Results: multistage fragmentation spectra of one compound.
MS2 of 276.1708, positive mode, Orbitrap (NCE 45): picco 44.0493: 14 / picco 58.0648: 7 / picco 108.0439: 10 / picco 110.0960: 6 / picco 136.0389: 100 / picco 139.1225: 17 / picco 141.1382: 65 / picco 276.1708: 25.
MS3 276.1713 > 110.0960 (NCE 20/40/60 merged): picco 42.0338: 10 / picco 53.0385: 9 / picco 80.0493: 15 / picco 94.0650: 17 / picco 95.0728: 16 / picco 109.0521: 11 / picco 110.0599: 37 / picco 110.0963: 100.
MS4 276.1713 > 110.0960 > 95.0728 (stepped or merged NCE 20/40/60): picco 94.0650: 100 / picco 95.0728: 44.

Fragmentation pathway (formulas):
C15H22N3O2+ -(C8H10N2O2)-> C7H12N+ -(CH3)-> C6H9N+
{"adduct": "[M+H]+", "formula": "C15H21N3O2", "smiles": "CN1CC2CN(C(=O)Cc3cncc(O)c3)CC2(C)C1"}
